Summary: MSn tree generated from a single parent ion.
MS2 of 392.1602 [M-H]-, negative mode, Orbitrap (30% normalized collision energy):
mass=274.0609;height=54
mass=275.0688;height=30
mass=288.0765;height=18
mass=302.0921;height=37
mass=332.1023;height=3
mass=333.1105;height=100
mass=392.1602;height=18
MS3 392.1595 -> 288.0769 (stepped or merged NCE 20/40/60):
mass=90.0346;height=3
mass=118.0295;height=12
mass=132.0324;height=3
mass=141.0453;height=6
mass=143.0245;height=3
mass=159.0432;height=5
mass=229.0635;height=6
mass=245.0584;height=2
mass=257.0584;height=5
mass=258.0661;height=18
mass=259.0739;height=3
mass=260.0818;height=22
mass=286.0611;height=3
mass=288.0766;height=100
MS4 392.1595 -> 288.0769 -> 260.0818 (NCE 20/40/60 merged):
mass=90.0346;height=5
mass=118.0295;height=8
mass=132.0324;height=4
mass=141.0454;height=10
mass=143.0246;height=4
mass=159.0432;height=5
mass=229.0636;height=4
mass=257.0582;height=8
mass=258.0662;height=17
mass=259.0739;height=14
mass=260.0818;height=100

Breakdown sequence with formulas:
C22H22N3O4- -(C5H12O2)-> C17H10N3O2- -(CO)-> C16H10N3O-
formula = C22H23N3O4
class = Benzodiazines
smiles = C#Cc1cccc(Nc2ncnc3cc(OCCOC)c(OCCOC)cc23)c1
name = Erlotinib
